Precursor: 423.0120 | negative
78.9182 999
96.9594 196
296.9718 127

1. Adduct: [M+Cl]-
2. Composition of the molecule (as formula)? C18H17BrN2O3
3. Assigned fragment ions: 78.9182 Br-
4. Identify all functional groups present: amide; benzene ring; furan; aryl bromide
5. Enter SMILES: C1CC1C(=O)N1CCCc2ccc(NC(=O)c3ccc(Br)o3)cc21
6. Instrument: Orbitrap ID-X
7. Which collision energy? NCE 60
